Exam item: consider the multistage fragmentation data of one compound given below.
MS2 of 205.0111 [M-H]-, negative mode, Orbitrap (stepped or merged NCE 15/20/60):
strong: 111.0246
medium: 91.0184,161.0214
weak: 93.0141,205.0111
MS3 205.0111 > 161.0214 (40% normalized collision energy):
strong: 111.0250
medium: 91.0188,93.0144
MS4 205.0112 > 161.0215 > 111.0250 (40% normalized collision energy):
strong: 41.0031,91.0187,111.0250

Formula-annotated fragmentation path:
C8H4F3O3- -(CO2)-> C7H4F3O- -(CF2)-> C6H4FO-
Q: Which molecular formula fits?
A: C8H5F3O3
Q: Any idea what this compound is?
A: 2-(difluoromethoxy)-4-fluorobenzoic acid
Q: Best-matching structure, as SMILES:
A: O=C(O)c1ccc(F)cc1OC(F)F
